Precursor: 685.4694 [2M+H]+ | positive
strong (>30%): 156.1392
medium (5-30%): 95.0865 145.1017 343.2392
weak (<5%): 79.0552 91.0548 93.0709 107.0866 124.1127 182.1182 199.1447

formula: C21H30N2O2
smiles: COCC1(C2CCC2)CN(C(=O)NC2CC(c3ccccc3C)C2)C1
instrument: Bruker timsTOF Pro 2
collision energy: 60 eV
ccs: 277.6
